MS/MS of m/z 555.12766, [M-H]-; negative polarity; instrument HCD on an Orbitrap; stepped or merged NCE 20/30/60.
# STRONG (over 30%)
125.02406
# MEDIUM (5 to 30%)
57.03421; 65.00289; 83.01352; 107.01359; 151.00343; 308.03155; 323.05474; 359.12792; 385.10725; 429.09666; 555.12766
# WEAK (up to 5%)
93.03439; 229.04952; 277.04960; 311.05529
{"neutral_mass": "556.1369", "fragments": "151.00343 C7H3O4-, 125.02406 C6H5O3-, 57.03421 C3H5O-", "formula": "C31H24O10", "rdbe": "20", "class": "Flavonoids / Biflavonoids and polyflavonoids", "smiles": "COc1ccc(C2Oc3cc(O)cc(O)c3C(=O)C2C2C(=O)c3c(O)cc(O)cc3OC2c2ccc(O)cc2)cc1", "name": "Sikokianin C", "reported_from": "Wikstroemia indica, Wikstroemia sikokiana, Stellera chamaejasme"}
